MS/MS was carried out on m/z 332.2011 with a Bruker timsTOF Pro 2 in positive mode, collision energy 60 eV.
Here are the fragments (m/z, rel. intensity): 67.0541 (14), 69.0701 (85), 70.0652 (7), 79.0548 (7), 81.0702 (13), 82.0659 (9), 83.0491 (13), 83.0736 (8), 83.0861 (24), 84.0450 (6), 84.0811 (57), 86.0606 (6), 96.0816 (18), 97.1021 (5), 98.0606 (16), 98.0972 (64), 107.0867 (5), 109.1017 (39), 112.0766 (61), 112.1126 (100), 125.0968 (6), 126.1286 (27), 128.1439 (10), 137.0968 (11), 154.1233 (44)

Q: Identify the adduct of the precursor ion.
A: [M+H]+
Q: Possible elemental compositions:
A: C15H29N3O3S (+2.6 ppm), C20H26FNO2 (-2.8 ppm), C15H29F4NS (-5.6 ppm), C10H27F2N7OS (-8.3 ppm); 23 CHNOPSFCl formulas within 10 ppm
Q: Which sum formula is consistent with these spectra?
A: C15H29N3O3S
Q: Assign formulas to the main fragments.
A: 112.1126 C7H14N+, 112.0766 C6H10NO+, 98.0972 C6H12N+, 84.0811 C5H10N+, 69.0701 C5H9+
Q: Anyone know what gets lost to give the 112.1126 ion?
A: C8H16N2O3S
Q: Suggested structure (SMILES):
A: CCS(=O)(=O)N1CC(CNC(=O)N2CCCC(C)(C)CC2)C1
Q: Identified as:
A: N-{[1-(ethanesulfonyl)azetidin-3-yl]methyl}-4,4-dimethylazepane-1-carboxamide
